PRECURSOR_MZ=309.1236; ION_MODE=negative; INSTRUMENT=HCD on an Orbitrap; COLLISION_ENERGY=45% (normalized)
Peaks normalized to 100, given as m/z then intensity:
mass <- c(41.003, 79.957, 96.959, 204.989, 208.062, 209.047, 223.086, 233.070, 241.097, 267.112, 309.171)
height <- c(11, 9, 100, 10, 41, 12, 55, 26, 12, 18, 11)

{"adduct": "[M-H]-", "precursor_ion": "C18H17N2O3-", "formula": "C18H18N2O3", "groups": "amide, lactam, methoxy, benzene ring", "smiles": "COc1cccc(C(=O)N2c3ccccc3NC(=O)CC2C)c1"}
